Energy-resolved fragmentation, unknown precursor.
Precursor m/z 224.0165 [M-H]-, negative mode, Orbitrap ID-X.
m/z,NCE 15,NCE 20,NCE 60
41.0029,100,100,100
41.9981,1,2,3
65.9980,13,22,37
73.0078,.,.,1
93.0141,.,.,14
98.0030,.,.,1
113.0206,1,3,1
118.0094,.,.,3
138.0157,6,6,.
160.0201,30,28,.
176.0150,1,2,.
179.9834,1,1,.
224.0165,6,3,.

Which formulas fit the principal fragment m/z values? 160.0201 C9H3FNO-, 93.0141 C6H2F-, 65.9980 C3NO-. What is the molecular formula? C10H5F2NO3. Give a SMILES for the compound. O=C(O)c1cc(-c2c(F)cccc2F)no1.
